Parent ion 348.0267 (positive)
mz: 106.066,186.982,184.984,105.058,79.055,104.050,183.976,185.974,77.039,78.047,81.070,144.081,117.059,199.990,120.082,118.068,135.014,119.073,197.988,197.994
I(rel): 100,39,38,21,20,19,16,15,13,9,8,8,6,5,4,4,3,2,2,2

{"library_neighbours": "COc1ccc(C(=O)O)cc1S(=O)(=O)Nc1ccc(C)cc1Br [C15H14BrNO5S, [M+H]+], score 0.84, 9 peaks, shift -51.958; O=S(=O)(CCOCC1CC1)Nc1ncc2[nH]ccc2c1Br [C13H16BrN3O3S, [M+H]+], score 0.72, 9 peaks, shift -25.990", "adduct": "[M+H]+", "formula": "C13H18BrNO3S", "fragments": "184.984 C7H8BrN+, 183.976 C7H7BrN+, 106.066 C7H8N+, 105.058 C7H7N+, 104.050 C7H6N+, 81.070 C6H9+, 79.055 C6H7+, 77.039 C6H5+", "diagnostic_ions": "77.039 = phenyl", "smiles": "Cc1cc(Br)ccc1NS(=O)(=O)CC1CCCCO1", "instrument": "Bruker timsTOF Pro 2", "collision_energy": "60 eV", "ccs": "168.2"}
